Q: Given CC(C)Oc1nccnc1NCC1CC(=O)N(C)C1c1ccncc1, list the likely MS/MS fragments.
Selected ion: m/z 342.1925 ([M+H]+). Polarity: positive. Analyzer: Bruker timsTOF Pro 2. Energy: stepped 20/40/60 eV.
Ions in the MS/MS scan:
80.050	127	C5H6N+
105.045	56	C6H5N2+
110.061	82	C6H8NO+
120.077	55
124.051	141	C5H6N3O+
130.066	235	C9H8N+
161.108	82	C10H13N2+
189.103	320	C11H13N2O+
282.136	210	C15H16N5O+
283.123	132
300.147	999	C15H18N5O2+
342.193	133	C18H24N5O2+
Ion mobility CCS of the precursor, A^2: 187.5
